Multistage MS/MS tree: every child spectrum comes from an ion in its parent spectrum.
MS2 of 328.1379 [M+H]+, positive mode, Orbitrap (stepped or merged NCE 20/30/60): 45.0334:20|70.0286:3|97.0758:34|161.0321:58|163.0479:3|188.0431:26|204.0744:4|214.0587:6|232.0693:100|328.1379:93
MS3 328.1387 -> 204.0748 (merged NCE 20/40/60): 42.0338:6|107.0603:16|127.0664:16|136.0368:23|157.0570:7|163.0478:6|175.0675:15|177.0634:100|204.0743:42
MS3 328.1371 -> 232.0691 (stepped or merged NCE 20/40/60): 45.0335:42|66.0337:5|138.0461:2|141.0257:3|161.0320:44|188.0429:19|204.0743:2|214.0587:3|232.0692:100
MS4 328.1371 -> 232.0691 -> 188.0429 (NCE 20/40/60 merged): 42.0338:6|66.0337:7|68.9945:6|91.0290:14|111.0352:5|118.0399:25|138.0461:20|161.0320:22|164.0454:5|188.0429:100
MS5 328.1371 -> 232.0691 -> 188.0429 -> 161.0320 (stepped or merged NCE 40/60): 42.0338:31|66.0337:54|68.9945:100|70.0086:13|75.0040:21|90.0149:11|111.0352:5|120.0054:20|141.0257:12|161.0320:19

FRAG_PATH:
C14H17F3N5O+ -(C6H8N2O)-> C8H9F3N3+
C14H17F3N5O+ -(C5H8N2)-> C9H9F3N3O+ -(C2H4O)-> C7H5F3N3+ -(CHN)-> C6H4F3N2+
formula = C14H16F3N5O
smiles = Cc1cc(C)n(CCNC(=O)c2cc(C(F)(F)F)nc(C)n2)n1
